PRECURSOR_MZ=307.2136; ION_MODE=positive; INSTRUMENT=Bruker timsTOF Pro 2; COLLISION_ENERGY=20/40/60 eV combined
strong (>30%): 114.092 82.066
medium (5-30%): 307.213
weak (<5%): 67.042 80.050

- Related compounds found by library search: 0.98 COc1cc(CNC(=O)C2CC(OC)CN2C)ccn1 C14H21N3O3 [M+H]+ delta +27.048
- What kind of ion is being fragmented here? [M+H]+
- Possible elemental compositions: C16H26N4O2 (+2.4 ppm), C15H31ClN2O2 (-3.5 ppm), C16H34OS2 (+4.0 ppm), C15H30O6 (+6.8 ppm), C11H24F2N8 (-9.4 ppm); 11 CHNOPSFCl formulas within 10 ppm
- Which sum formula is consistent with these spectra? C16H26N4O2
- Elemental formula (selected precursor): C16H27N4O2+
- Propose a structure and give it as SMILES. COC1CC(C(=O)N2CCC(Cn3cccn3)CC2)N(C)C1
